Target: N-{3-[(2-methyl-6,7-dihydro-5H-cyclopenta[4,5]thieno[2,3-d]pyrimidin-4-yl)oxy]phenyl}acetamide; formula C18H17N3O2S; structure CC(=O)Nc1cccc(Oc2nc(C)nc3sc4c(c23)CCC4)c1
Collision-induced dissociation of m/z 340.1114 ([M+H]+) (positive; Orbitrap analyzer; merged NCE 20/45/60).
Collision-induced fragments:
65.038 5 C5H5+
92.049 4 C6H6N+
93.033 5 C6H5O+
106.065 2 C7H8N+
110.060 4 C6H8NO+
133.076 2
134.060 10 C8H8NO+
152.071 6 C8H10NO2+
164.053 3
175.087 35
189.048 6 C10H9N2S+
281.075 16 C16H13N2OS+
298.101 6 C16H16N3OS+
322.101 14 C18H16N3OS+
340.111 100 C18H18N3O2S+
